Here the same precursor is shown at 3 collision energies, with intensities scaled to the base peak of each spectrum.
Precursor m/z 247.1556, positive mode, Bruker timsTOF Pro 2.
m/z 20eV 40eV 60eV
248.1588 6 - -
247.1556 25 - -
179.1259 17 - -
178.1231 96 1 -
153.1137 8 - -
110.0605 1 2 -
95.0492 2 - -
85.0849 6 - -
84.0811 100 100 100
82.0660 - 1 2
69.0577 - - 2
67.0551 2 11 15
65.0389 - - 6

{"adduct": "[M+H]+", "formula": "C13H18N4O", "smiles": "O=C(C1CC=CC1)N1CCCC(n2cncn2)C1"}
